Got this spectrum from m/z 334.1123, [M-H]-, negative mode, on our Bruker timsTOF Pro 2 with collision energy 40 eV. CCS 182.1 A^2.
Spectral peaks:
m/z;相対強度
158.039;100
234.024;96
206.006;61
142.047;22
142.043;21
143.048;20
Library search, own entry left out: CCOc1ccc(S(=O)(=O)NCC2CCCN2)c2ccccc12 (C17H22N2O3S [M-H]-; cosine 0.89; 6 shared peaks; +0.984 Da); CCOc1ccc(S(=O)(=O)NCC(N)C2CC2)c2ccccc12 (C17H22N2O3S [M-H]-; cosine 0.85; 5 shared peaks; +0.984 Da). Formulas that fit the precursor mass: C8H23FN5O4PS (+1.0 ppm), C17H21NO4S (+1.3 ppm), C12H16F3N5O3 (-2.8 ppm), C11H22N5O3PS (+4.4 ppm), C10H21F3N3O4P (-7.8 ppm); 59 CHNOPSFCl formulas within 10 ppm. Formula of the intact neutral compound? C17H21NO4S. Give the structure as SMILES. CCOc1ccc(S(=O)(=O)NCC2CCCO2)c2ccccc12.
